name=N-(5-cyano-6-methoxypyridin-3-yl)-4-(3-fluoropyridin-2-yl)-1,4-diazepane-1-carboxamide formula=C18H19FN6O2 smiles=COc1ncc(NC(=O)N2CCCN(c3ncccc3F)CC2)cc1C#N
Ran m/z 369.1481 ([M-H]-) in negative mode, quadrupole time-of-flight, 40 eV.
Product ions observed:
| peak_mz | Int. | Annotation |
| :-: | :-: | :-: |
| 111.035 | 1.00 | C5H4FN2- |
| 160.015 | 0.94 | C7H2N3O2- |
| 159.007 | 0.64 |  |
| 194.109 | 0.53 | C10H13FN3- |
| 174.030 | 0.36 | C8H4N3O2- |
| 70.065 | 0.35 | C4H8N- |
| 137.052 | 0.35 | C7H6FN2- |
| 174.104 | 0.21 | C10H12N3- |
| 172.051 | 0.21 | C9H6N3O- |
| 133.028 | 0.19 |  |
| 310.110 | 0.18 | C16H13FN5O- |
| 117.045 | 0.17 | C7H5N2- |
| 144.020 | 0.16 | C7H2N3O- |
| 123.036 | 0.12 | C6H4FN2- |
| 186.067 | 0.10 | C10H8N3O- |
| 118.041 | 0.09 | C6H4N3- |
| 353.116 | 0.08 | C17H14FN6O2- |
| 119.061 | 0.07 | C7H7N2- |
| 91.029 | 0.06 | C5H3N2- |
